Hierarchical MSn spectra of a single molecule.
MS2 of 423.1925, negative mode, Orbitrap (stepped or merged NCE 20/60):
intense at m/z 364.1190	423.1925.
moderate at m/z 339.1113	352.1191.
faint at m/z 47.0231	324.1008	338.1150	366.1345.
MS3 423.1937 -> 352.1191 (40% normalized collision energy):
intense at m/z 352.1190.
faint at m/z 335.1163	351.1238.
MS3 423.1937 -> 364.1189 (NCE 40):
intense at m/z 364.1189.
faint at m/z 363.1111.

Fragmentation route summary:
C25H23N6O- -(C4H9N)-> C21H14N5O-
C25H23N6O- -(C3H9N)-> C22H14N5O-
Adduct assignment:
[M-H]-
Give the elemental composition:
C25H24N6O
Superclass/class:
Benzimidazoles / Phenylbenzimidazoles
In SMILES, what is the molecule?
c1cc(-c2nc3ccc(-c4nc5ccc(N6CCN(C)CC6)cc5[nH]4)cc3[nH]2)ccc1O
Name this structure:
Pibenzimol
